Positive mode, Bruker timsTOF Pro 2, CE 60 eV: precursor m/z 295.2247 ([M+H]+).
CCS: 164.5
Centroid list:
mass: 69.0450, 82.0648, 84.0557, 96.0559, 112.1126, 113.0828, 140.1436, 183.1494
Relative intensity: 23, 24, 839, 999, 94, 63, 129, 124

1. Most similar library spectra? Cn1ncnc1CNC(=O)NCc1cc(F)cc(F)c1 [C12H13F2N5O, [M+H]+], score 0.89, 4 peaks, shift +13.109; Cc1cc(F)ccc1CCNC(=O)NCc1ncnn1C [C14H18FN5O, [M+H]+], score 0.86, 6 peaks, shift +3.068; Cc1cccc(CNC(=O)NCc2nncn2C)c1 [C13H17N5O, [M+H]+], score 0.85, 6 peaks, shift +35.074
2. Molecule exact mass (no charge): 294.2168
3. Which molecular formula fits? C14H26N6O
4. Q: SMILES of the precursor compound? CCN1CCC(CCNC(=O)NCc2ncnn2C)CC1
5. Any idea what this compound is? 1-[2-(1-ethylpiperidin-4-yl)ethyl]-3-[(1-methyl-1H-1,2,4-triazol-5-yl)methyl]urea
